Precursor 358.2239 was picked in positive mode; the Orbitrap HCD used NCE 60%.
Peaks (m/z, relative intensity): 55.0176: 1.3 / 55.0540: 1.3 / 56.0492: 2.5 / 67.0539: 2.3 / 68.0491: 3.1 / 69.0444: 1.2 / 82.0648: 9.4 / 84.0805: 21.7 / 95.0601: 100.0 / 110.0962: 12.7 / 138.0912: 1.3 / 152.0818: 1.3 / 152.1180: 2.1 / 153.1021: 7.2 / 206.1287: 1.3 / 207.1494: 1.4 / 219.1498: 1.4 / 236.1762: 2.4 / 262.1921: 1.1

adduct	[M+H]+
neutral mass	357.2165
formula	C19H27N5O2
fragments	153.1021 C8H13N2O+, 110.0962 C7H12N+, 95.0601 C5H7N2+, 84.0805 C5H10N+, 82.0648 C5H8N+, 68.0491 C4H6N+
rdbe	9
smiles	CC(C(=O)N1CCC(COc2ccc(C(C)(C)C)nn2)C1)n1cccn1
